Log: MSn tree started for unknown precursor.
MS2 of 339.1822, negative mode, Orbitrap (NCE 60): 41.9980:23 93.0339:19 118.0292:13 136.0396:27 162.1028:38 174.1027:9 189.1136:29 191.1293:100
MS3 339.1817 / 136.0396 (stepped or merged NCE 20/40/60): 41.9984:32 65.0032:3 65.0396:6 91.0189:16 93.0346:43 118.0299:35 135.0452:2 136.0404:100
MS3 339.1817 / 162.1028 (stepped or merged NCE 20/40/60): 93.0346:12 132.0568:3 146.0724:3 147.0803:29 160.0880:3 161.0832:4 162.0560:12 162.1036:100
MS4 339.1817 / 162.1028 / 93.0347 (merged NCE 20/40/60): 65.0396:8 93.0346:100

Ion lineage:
C19H23N4O2-, minus C12H17N3 gives C7H6NO2-
C19H23N4O2-, minus C10H11NO2 gives C9H12N3-
Question: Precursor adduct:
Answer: [M-H]-
Question: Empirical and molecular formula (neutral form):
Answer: C19H24N4O2
Question: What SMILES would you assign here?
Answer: CCOc1ccccc1C(=O)N1CCC(c2nc(C3CC3)n[nH]2)CC1
Question: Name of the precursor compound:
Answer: 4-(5-CYCLOPROPYL-4H-1,2,4-TRIAZOL-3-YL)-1-(2-ETHOXYBENZOYL)PIPERIDINE
